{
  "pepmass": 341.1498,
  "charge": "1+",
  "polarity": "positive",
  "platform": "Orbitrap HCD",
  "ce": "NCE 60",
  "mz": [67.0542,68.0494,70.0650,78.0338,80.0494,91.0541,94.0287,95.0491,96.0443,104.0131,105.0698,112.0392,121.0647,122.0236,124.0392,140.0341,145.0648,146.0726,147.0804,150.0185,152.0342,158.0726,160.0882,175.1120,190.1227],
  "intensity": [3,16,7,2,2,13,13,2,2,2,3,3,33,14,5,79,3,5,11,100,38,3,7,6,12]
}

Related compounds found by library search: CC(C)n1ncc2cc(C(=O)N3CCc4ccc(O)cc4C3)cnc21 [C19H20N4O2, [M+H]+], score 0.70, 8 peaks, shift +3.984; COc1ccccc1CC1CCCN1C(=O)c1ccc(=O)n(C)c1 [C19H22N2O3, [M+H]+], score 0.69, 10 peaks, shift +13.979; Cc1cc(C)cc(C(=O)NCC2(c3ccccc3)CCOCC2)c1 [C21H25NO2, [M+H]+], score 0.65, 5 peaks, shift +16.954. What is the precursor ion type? [M+H]+. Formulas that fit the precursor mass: C19H20N2O4 (+0.6 ppm), C9H18F2N8O4 (+1.8 ppm), C16H21FN2O5 (-2.7 ppm); 29 CHNOPSFCl formulas within 5 ppm. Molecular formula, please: C19H20N2O4. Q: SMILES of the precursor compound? COc1cccc(CC2CCCN2C(=O)c2cncc(C(=O)O)c2)c1.
